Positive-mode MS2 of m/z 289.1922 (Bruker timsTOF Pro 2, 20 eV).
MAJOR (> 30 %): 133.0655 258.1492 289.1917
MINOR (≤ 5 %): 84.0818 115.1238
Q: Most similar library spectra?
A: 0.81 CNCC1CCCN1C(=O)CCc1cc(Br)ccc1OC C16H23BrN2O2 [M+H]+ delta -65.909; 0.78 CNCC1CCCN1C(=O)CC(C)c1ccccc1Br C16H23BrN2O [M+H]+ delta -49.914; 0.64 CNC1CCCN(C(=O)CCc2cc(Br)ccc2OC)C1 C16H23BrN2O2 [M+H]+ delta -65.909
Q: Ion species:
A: [M+H]+
Q: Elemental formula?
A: C17H24N2O2
Q: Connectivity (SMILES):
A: CNCC1CCCN1C(=O)CC1OCCc2ccccc21
Q: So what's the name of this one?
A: 2-(3,4-dihydro-1H-2-benzopyran-1-yl)-1-{2-[(methylamino)methyl]pyrrolidin-1-yl}ethan-1-one
